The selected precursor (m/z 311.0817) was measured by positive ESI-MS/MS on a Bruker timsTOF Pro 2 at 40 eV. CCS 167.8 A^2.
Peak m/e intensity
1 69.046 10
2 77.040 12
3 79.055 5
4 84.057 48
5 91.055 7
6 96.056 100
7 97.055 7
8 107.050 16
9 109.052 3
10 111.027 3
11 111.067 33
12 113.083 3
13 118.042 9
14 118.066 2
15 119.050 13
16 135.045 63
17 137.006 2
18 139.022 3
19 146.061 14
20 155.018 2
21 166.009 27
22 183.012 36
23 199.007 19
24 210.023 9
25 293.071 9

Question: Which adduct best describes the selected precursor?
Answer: [M+H]+
Question: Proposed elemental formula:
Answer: C12H14N4O4S
Question: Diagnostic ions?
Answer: 77.040 = phenyl
Question: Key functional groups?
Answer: carboxylic acid; sulfonamide; benzene ring
Question: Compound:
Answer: 4-methyl-2-{[(4-methyl-4H-1,2,4-triazol-3-yl)methyl]sulfamoyl}benzoic acid
Question: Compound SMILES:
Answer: Cc1ccc(C(=O)O)c(S(=O)(=O)NCc2nncn2C)c1
